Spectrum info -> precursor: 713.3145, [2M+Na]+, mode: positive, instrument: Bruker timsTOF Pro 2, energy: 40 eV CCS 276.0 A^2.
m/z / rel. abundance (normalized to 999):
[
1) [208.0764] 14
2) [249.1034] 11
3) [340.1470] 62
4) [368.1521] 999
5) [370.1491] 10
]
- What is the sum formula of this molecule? C17H23N5OS
- Exercise: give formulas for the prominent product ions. 368.1521 C17H23N5NaOS+
- Groups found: amide; thioether; benzene ring
- Enter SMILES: N(C(=O)CSCc1nnnn1-c1ccccc1)C1CCC(C)CC1
